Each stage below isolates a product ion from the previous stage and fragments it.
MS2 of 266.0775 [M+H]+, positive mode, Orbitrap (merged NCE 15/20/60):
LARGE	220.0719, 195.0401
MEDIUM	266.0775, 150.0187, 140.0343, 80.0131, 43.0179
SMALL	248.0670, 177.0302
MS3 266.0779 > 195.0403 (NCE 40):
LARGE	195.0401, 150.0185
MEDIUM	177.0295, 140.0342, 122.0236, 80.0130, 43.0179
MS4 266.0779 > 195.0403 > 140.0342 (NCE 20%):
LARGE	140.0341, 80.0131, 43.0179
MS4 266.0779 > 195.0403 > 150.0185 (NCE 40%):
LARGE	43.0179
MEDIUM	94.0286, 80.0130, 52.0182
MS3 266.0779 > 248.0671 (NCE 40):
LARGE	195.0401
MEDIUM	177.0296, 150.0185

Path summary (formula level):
C11H12N3O5+ -(H2O)-> C11H10N3O4+
{"formula": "C11H11N3O5", "smiles": "Cc1oc2nc[nH]c(=O)c2c1C(=O)NC(C)C(=O)O"}
